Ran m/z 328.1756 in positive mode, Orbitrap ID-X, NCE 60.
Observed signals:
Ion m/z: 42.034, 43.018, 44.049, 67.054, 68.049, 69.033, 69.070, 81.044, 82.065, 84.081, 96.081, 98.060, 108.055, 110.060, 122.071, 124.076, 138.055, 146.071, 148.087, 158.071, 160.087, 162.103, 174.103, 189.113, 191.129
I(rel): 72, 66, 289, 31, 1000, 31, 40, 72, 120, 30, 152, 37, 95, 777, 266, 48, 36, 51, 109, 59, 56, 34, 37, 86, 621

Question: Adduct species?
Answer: [M+H]+
Question: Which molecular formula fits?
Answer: C17H21N5O2
Question: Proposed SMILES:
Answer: Cc1noc(C)c1CC(=O)N1CC2CN(c3cnccn3)CC2C1
